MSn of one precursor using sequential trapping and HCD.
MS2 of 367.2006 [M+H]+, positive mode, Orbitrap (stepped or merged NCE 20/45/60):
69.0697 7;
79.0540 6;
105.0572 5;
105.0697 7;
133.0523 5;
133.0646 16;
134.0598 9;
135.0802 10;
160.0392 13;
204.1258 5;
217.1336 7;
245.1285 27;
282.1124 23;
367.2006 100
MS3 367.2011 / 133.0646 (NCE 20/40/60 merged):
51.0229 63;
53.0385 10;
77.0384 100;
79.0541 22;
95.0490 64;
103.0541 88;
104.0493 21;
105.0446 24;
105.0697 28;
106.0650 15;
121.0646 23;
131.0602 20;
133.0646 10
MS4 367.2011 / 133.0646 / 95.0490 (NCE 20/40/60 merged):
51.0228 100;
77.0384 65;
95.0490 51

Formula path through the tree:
C22H27N2O3+, minus C13H18N2O2 gives C9H9O+, minus C3H2 gives C6H7O+
MolecularFormula: C22H26N2O3
Please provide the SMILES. CCc1cccc(OCC(=O)Nc2cccc(C(=O)N3CCCCC3)c2)c1
